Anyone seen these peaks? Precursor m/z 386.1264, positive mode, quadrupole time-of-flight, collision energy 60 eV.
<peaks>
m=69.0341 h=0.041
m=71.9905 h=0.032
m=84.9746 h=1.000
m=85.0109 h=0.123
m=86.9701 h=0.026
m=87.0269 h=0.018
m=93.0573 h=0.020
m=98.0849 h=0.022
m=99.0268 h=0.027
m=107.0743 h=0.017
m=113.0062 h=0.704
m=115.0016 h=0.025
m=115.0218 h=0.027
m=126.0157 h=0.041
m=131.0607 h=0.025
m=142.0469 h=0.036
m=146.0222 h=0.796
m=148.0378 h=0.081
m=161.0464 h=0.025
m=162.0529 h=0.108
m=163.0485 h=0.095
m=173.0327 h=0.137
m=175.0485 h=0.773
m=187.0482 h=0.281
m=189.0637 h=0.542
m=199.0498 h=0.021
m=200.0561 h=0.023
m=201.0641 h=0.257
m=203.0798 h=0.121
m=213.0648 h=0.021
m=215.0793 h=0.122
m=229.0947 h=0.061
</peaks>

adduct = [M+H]+
formula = C16H18F3N5OS
precursor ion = C16H19F3N5OS+
fragments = 189.0637 C8H8F3N2+, 175.0485 C7H6F3N2+, 146.0222 C6H3F3N+
rdbe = 9
smiles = C(F)(F)(F)c1ccc(N2CCCN(C(=O)c3snnc3CC)CC2)nc1
name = 1-(4-ethyl-1,2,3-thiadiazole-5-carbonyl)-4-[5-(trifluoromethyl)pyridin-2-yl]-1,4-diazepane
